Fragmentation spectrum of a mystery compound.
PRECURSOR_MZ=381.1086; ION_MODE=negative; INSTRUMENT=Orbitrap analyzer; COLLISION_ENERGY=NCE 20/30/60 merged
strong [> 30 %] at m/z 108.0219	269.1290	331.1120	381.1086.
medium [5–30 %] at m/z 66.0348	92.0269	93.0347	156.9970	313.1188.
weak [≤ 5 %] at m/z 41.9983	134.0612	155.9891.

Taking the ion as [M-H]-, the neutral mass is 381.1086 + 1.0073 = 382.1159 Da.
Within 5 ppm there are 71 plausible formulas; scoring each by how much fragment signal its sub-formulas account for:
C18H20F2N2O3S -1.0 ppm, 100%
C13H21ClF2N6OS +1.2 ppm, 100%
C12H21F2N6O2PS +1.7 ppm, 100%
Rather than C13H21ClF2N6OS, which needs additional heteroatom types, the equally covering C18H20F2N2O3S is selected (-1.0 ppm, RDBE 9).
Here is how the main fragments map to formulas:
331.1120 C17H19N2O3S-, loss of CF2
156.9970 C6H5O3S-, loss of C12H14F2N2
155.9891 C6H4O3S-, loss of C12H15F2N2
93.0347 C6H5O-, loss of C12H14F2N2O2S
92.0269 C6H4O-, loss of C12H15F2N2O2S
What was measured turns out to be C(CC)N1Cc2cccc(NS(=O)(=O)c3ccccc3OC(F)F)c2C1, i.e. C18H20F2N2O3S.
